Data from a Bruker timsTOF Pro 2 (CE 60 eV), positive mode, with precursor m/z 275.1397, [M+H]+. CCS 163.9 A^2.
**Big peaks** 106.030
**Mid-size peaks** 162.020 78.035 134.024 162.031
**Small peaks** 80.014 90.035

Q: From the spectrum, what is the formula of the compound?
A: C15H18N2O3
Q: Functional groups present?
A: amide; benzene ring
Q: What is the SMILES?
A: CC(C)C1(CNC(=O)c2cccc3oc(=O)[nH]c23)CC1
